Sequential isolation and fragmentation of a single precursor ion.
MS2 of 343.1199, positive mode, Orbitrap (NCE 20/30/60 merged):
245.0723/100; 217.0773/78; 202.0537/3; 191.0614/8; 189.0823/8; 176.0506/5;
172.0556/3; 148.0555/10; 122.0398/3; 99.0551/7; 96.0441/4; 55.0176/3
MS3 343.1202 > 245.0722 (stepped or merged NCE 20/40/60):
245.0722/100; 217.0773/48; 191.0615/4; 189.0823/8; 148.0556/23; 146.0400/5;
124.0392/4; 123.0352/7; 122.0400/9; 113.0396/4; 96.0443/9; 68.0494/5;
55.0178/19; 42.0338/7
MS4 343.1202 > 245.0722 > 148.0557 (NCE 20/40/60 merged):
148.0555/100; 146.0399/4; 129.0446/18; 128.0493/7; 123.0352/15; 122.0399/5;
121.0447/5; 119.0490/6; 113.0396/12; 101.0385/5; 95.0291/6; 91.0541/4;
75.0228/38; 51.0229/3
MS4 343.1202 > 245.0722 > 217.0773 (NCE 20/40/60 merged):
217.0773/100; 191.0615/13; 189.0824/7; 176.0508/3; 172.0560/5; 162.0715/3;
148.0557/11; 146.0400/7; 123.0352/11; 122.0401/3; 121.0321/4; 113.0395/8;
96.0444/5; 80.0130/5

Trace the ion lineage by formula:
C17H16FN4O3+ -(C4H6N2O)-> C13H10FN2O2+ -(CO)-> C12H10FN2O+
{"adduct": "[M+H]+", "formula": "C17H15FN4O3", "smiles": "n1(C(C)C(=O)Nc2cc(C)no2)nc(-c2ccc(F)cc2)ccc1=O"}
